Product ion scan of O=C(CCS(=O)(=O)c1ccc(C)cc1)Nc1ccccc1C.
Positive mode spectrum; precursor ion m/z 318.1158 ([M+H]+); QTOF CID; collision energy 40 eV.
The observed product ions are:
m [5-30%]:
111.0264 [C6H7S+] / 108.0810 [C7H10N+] / 162.0917 [C10H12NO+] / 91.0542 [C7H7+] / 77.0385 [C6H5+] / 170.0715
s [30-100%]:
139.0216 [C7H7OS+]
